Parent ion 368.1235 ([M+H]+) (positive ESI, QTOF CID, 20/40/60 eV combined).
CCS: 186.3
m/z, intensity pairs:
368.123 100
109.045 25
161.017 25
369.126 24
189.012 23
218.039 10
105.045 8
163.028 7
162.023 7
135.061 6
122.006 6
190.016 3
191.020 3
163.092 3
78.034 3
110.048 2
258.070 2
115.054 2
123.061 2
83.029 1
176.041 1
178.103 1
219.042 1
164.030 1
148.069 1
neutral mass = 367.1155
precursor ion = C20H19FN3OS+
fragments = 218.039 C10H8N3OS+; 189.012 C9H5N2OS+; 161.017 C8H5N2S+; 135.061 C9H8F+; 109.045 C7H6F+
diagnostic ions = 109.045 = fluorobenzyl
formula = C20H18FN3OS
rdbe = 13
groups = amide, benzene ring, pyridine, pyrrolidine, thiazole, aryl fluoride
smiles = n1cc(C(=O)N2CCC(Cc3ccc(F)cc3)C2)sc1-c1ccccn1
name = 2-(5-{3-[(4-fluorophenyl)methyl]pyrrolidine-1-carbonyl}-1,3-thiazol-2-yl)pyridine
